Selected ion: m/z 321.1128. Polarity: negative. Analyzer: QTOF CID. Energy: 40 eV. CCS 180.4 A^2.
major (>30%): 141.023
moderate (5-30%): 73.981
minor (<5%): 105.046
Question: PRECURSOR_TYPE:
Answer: [M-H]-
Question: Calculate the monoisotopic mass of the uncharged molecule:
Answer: 322.1197
Question: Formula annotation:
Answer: C15H19ClN4O2
Question: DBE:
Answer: 8
Question: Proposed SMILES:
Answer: O=C1CCC(NC(=O)c2[nH]nc(C3CC3)c2Cl)C(C2CC2)N1
